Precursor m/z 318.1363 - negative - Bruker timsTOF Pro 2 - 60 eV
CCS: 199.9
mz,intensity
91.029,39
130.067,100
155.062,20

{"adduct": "[M-H]-", "formula": "C18H17N5O", "smiles": "c1ccc2nnc(CCNC(=O)c3cc4ccc(C)cc4[nH]3)n2c1"}
